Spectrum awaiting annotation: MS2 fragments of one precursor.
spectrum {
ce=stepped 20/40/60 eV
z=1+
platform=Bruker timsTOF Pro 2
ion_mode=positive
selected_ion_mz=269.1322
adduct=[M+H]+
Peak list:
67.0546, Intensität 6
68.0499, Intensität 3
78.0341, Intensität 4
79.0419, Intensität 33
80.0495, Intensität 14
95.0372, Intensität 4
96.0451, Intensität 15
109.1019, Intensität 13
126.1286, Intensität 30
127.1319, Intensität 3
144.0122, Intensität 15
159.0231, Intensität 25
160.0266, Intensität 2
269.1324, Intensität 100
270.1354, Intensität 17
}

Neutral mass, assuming [M+H]+: 269.1322 - 1.0073 = 268.1249 Da.
Against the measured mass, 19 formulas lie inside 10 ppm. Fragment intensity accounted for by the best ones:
C11H14F2N6 +0.5 ppm, 48%
C13H20N2O2S +1.4 ppm, 80%
C8H15F3N6O -3.8 ppm, 64%
C10H19ClF2N4 -6.4 ppm, 54%
C13H17FN2O3 +9.7 ppm, 59%
best_formula=C13H20N2O2S ppm_error=+1.4 rdbe=5
Major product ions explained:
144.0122 C5H6NO2S+, loss of C8H15N
126.1286 C8H16N+, loss of C5H5NO2S
109.1019 C8H13+, loss of C5H8N2O2S
80.0495 C5H6N+, loss of C8H15NO2S
79.0419 C5H5N+, loss of C8H16NO2S
78.0341 C5H4N+, loss of C8H17NO2S
67.0546 C5H7+, loss of C8H14N2O2S
Fragment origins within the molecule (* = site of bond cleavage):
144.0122 *S(=O)(=O)c1cccnc1
126.1286 *NCCCC1CCCC1
109.1019 *CCCC1CCCC1
80.0495 *c1cccnc1
Pretty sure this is N-(3-cyclopentylpropyl)pyridine-3-sulfonamide, C13H20N2O2S, SMILES O=S(=O)(NCCCC1CCCC1)c1cccnc1.
